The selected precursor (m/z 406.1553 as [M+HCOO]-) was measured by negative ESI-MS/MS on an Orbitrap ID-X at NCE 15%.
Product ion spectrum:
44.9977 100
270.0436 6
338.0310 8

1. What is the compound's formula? C17H23N5O2S
2. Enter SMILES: O=C(CC1CCN(c2nnc(-c3ccon3)s2)CC1)NC1CCCC1
